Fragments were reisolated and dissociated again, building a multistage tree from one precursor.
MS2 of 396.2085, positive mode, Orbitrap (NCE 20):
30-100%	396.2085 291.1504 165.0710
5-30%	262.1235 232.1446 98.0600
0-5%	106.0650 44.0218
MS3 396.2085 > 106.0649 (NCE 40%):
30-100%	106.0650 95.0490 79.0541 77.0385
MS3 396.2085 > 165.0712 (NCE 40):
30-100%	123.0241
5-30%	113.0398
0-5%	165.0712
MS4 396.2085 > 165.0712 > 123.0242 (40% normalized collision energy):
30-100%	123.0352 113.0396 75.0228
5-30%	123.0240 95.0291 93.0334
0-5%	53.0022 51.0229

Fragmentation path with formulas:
C23H27FN3O2+ -(C16H19FN2O2)-> C7H8N+
C23H27FN3O2+ -(C13H17N3O)-> C10H10FO+ -(C3H6)-> C7H4FO+
- So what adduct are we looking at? [M+H]+
- Determine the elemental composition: C23H26FN3O2
- Which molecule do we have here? spiperone
- Suggested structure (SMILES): C12(CCN(CCCC(=O)c3ccc(F)cc3)CC1)C(=O)NCN2c1ccccc1
